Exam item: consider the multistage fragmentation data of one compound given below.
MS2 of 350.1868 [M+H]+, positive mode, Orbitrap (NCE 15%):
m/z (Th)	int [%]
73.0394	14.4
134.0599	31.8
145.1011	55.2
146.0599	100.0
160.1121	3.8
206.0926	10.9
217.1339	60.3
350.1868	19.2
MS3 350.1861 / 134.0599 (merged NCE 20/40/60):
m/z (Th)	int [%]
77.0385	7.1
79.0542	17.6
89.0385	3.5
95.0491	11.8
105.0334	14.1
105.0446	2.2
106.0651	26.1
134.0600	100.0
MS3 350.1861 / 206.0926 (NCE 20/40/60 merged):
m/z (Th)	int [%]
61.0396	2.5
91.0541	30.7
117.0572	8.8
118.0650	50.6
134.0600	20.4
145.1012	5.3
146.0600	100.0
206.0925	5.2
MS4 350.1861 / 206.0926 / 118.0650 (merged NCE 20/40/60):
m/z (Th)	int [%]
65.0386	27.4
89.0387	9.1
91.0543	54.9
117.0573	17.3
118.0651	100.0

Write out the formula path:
C21H24N3O2+, minus C13H16N2O gives C8H8NO+
C21H24N3O2+, minus C11H12 gives C10H12N3O2+, minus C2H4N2O2 gives C8H8N+
Which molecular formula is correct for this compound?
C21H23N3O2
Resolved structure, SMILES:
c12ccccc1CCCCC2NC(=O)NCc1ccc2c(c1)CC(=O)N2
Chemical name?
3-[(2-oxo-2,3-dihydro-1H-indol-5-yl)methyl]-1-{6,7,8,9-tetrahydro-5H-benzo[7]annulen-5-yl}urea
